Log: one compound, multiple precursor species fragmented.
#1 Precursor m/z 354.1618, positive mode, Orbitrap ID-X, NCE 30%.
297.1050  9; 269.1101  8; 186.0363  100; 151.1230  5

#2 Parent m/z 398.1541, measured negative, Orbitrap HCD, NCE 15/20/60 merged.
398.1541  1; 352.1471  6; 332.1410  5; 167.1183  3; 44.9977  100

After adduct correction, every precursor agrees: 353.1545 from 354.1618 as [M+H]+, 353.1559 from 398.1541 as [M+HCOO]-.
Deduce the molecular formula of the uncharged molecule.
C17H21F2N3O3
Identify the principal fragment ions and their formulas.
from the [M+HCOO]- precursor, 352.1471 C17H20F2N3O3-; 332.1410 C17H19FN3O3-; 167.1183 C9H15N2O-
Identify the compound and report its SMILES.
O=C(NC1CC1)C1CCCN(C(=O)c2cccnc2OCC(F)F)C1
